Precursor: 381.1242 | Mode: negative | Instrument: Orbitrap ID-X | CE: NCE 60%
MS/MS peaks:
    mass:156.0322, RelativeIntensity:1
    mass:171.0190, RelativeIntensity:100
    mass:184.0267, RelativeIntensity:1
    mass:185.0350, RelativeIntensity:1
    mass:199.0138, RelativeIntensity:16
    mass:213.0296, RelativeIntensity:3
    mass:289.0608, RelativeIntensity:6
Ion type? [M-H]-
What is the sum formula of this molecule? C24H18N2O3
Canonical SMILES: c1ccccc1COc1cc2[nH]cc(C#N)c(=O)c2cc1OCc1ccccc1
Identify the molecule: 6,7-bis(benzyloxy)-4-oxo-1,4-dihydroquinoline-3-carbonitrile
